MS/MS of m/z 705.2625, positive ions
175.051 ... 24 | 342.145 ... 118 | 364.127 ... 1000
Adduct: [2M+Na]+
Formula: C18H19N3O4
Smiles: c1ccc2c(c1)C(=O)OC(C(=O)N1CCCC(c3noc(C)n3)C1)C2
Name: 3-[3-(5-methyl-1,2,4-oxadiazol-3-yl)piperidine-1-carbonyl]-3,4-dihydro-1H-2-benzopyran-1-one
Instrument: Bruker timsTOF Pro 2
Collision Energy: stepped 20/40/60 eV
Ccs: 254.2
